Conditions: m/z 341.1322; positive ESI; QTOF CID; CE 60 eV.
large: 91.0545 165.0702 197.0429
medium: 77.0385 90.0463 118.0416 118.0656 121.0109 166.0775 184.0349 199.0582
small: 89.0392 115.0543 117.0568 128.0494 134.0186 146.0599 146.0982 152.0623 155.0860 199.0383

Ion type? [M+H]+
Formula, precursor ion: C19H21N2O2S+
How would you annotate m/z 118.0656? C8H8N+
To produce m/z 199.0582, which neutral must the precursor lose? C6H10N2O2
Fingerprint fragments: 91.0545 = benzyl/tropylium; 77.0385 = phenyl
Formula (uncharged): C19H20N2O2S
Can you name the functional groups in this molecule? amide; thioether; benzene ring
What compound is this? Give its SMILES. S(c1ccccc1)C(C(=O)NCC(=O)NC1CC1)c1ccccc1
What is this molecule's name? N-[(cyclopropylcarbamoyl)methyl]-2-phenyl-2-(phenylsulfanyl)acetamide
